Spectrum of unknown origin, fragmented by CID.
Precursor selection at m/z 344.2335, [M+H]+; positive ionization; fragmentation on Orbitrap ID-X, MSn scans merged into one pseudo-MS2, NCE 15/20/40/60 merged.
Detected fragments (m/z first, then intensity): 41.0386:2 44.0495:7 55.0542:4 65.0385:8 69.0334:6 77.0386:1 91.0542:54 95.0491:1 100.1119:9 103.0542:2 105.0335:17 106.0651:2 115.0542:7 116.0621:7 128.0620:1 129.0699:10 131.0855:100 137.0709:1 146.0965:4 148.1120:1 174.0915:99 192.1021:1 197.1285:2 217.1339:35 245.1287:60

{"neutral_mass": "343.2260", "fragments": "245.1287 C14H17N2O2+, 217.1339 C13H17N2O+, 174.0915 C11H12NO+, 131.0855 C10H11+, 91.0542 C7H7+", "diagnostic_ions": "91.0542 = benzyl/tropylium", "formula": "C20H29N3O2", "groups": "amide, urea, benzene ring, piperidine, pyrrolidine", "smiles": "CC(NC(=O)N1CCCC1c1ccccc1)C(=O)N1CCCCC1C"}
